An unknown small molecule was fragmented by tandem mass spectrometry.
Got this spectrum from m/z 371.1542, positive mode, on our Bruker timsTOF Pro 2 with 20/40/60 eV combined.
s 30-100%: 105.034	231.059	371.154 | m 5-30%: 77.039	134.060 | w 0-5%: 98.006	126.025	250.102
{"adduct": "[M+H]+", "formula": "C19H22N4O2S", "smiles": "O=C(NCc1nc(CN2CCN3C(=O)CCC3C2)cs1)c1ccccc1"}
